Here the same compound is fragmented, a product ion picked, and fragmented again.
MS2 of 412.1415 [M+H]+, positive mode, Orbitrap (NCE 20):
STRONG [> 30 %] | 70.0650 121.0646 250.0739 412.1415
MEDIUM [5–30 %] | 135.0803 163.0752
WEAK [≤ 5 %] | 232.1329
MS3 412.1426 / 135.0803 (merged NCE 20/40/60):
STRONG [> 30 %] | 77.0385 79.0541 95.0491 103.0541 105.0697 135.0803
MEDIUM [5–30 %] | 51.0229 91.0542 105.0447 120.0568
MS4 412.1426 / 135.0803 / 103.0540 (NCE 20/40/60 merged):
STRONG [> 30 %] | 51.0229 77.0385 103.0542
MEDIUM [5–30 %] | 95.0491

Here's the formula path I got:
C22H23ClN3O3+, minus C13H12ClN3O2 gives C9H11O+, minus CH4O gives C8H7+
FORMULA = C22H22ClN3O3
SMILES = C1(c2nc(-c3cccc(Cl)c3)no2)CCCN1C(=O)CCc1ccccc1OC
NAME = 1-{2-[3-(3-CHLOROPHENYL)-1,2,4-OXADIAZOL-5-YL]PYRROLIDIN-1-YL}-3-(2-METHOXYPHENYL)PROPAN-1-ONE
